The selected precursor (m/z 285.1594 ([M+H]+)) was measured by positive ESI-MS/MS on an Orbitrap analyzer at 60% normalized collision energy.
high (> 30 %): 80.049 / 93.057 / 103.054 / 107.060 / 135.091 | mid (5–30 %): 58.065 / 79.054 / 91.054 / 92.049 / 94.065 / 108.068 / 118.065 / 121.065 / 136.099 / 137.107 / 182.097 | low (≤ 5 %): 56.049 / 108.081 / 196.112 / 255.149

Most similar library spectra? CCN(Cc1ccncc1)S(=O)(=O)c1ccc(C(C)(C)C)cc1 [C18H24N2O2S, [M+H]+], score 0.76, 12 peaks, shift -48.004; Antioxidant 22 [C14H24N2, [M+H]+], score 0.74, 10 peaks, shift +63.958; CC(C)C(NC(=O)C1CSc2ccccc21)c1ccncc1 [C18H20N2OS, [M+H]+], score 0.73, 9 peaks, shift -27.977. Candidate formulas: C9H24N4O4S (+1.0 ppm), C17H20N2O2 (-1.2 ppm), C8H22FN6O2P (-1.6 ppm), C10H20N8S (-3.7 ppm), C11H26Cl2N4 (-4.7 ppm); 12 CHNOPSFCl formulas within 5 ppm. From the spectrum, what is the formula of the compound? C17H20N2O2. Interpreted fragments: 135.091 C8H11N2+; 107.060 C6H7N2+; 103.054 C8H7+; 93.057 C6H7N+; 80.049 C5H6N+. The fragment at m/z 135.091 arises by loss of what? C9H10O2. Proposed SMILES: CCN(Cc1ccncc1)C(=O)C(CO)c1ccccc1. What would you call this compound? tropicamide.
